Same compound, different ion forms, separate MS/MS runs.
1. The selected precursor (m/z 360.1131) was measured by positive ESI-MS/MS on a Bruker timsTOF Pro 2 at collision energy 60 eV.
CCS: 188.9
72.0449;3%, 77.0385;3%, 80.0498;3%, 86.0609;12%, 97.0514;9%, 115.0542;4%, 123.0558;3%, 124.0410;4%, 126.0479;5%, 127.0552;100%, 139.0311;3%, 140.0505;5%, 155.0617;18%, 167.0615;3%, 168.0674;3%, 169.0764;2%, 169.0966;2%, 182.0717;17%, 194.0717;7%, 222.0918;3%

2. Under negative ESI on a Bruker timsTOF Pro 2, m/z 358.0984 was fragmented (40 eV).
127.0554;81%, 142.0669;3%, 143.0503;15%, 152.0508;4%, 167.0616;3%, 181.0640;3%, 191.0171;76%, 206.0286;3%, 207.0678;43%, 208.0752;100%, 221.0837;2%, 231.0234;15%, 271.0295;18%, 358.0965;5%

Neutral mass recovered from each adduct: 359.1058 from 360.1131 as [M+H]+; 359.1057 from 358.0984 as [M-H]-.
Formula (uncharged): C16H17N5O3S
Fragment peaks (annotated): from the [M+H]+ precursor, 127.0552 C10H7+, 126.0479 C10H6+, 97.0514 C3H5N4+, 86.0609 C4H8NO+, 72.0449 C3H6NO+
Which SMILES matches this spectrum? c1c(S(=O)(=O)Nc2ncn(CC(=O)N(C)C)n2)ccc2ccccc12
